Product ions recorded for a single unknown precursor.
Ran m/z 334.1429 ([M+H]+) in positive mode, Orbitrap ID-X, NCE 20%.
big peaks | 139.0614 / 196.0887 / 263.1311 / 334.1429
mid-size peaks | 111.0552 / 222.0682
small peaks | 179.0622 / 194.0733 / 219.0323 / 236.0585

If [M+H]+ is correct, the neutral compound is 334.1429 - 1.0073 = 333.1356 Da.
Formula: C16H20ClN5O, 0.0 ppm, RDBE 9 (one of 28 candidates at 5 ppm).
Working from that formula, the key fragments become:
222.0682 C12H13ClNO+, loss of C4H8N4
196.0887 C11H15ClN+, loss of C5H6N4O
179.0622 C11H12Cl+, loss of C5H9N5O
139.0614 C5H7N4O+, loss of C11H14ClN
111.0552 C5H7N2O+, loss of C11H14ClN3
Hence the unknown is C1CC(c2ccc(Cl)cc2)CCN1C(=O)Nc1nnn(C)c1C, corresponding to C16H20ClN5O.
